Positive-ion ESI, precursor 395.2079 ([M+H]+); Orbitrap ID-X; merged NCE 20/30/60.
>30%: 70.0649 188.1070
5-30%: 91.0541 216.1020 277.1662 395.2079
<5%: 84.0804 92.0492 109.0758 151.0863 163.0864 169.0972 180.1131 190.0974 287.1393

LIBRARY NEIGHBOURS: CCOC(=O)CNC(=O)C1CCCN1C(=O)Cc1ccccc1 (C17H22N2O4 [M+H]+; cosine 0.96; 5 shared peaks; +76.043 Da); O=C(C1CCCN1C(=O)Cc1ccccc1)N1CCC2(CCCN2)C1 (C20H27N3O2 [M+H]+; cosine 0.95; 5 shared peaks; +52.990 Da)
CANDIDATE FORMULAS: C22H26N4O3 (+0.3 ppm), C17H27ClN8O (+2.5 ppm), C12H27FN10O2S (-4.3 ppm); 38 CHNOPSFCl formulas within 5 ppm
FORMULA: C22H26N4O3
DIAGNOSTIC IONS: 91.0541 = benzyl/tropylium, 70.0649 = pyrrolinium (proline/pyrrolidine immonium)
SMILES: O=C(CCNC(=O)C1CCCN1C(=O)Cc1ccccc1)NCc1cccnc1
